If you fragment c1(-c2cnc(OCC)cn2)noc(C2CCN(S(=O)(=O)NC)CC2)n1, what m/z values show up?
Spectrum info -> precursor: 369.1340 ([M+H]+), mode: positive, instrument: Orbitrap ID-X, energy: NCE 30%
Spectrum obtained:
82.0650	100	C5H8N+
84.0807	61	C5H10N+
110.0600	22
112.0756	95
123.0222	48	C2H7N2O2S+
165.0772	45	C7H9N4O+
174.0221	16
177.0695	68	C6H13N2O2S+
205.0643	25
215.0930	20	C11H11N4O+
258.1350	15	C13H16N5O+
276.1459	91	C13H18N5O2+
